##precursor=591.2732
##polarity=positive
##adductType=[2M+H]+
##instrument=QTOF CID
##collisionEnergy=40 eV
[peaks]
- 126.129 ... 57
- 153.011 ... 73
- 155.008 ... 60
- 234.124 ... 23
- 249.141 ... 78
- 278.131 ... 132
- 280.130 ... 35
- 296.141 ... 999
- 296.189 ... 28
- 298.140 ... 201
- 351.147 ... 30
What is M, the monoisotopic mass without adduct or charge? 295.1339. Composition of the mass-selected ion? C32H45Cl2N2O4+. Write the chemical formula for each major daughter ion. 296.141 C16H23ClNO2+; 278.131 C16H21ClNO+; 153.011 C8H6ClO+; 126.129 C8H16N+. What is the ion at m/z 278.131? C16H21ClNO+. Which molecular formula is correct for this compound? C16H22ClNO2. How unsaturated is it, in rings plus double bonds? 6. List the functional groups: amide, alcohol, benzene ring, aryl chloride. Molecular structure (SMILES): Cc1cc(C(=O)N2CCC(O)CC(C)(C)C2)ccc1Cl.
